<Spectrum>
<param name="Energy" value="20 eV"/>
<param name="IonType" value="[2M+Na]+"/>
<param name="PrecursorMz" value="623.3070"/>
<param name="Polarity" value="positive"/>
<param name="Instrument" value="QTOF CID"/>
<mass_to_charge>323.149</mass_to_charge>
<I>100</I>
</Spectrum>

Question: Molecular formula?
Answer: C16H20N4O2
Question: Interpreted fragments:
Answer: 323.149 C16H20N4NaO2+
